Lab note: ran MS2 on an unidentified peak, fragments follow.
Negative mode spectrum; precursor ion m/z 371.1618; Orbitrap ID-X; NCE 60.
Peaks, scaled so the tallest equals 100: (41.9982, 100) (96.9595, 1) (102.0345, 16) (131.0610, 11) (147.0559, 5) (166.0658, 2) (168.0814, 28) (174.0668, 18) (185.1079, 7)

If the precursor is [M-H]-, then M = 371.1618 + 1.0073 = 372.1691 Da.
Only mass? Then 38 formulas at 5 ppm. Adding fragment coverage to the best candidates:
C13H24N8O3S -0.4 ppm, 98%
C20H24N2O5 +1.5 ppm, 90%
C21H20N6O -2.1 ppm, 99%
C14H25N6O4P +4.3 ppm, 98%
Result: C21H20N6O explains the most MS/MS signal at -2.1 ppm, RDBE 15.
Top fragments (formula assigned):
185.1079 C12H13N2-, loss of C9H6N4O
168.0814 C12H10N-, loss of C9H9N5O
102.0345 C7H4N-, loss of C14H15N5O
41.9982 CNO-, loss of C20H19N5; cyanate
Record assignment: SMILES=c1cccc2c3c([nH]c12)C(NC(=O)C(c1ccccc1)n1cnnn1)CCC3; formula=C21H20N6O
FYI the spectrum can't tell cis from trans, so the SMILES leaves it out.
